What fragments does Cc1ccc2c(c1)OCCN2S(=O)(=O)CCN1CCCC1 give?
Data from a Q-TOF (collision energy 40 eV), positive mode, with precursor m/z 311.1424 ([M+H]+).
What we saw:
dominant (>30%) at m/z 120.081 [C8H10N+],148.076 [C9H10NO+].
intermediate (5-30%) at m/z 70.066 [C4H8N+],71.074 [C4H9N+],77.039 [C6H5+],79.055 [C6H7+],84.082 [C5H10N+],91.055 [C7H7+],93.071 [C7H9+],98.097 [C6H12N+],107.050 [C7H7O+],121.065 [C8H9O+],133.053 [C8H7NO+],134.060 [C8H8NO+],162.060 [C6H12NO2S+],164.075 [C6H14NO2S+].
Ion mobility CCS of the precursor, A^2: 167.7
